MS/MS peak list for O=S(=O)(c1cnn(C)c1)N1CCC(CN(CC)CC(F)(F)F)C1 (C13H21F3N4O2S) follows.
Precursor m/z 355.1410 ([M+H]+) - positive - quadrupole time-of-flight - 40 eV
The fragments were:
82.0660 [2](C5H8N+)  97.0405 [4]  112.0377 [6](C3H5F3N+)  140.0688 [20](C5H9F3N+)  145.0073 [100](C4H5N2O2S+)
174.0338 [5]
Collision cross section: 173.0
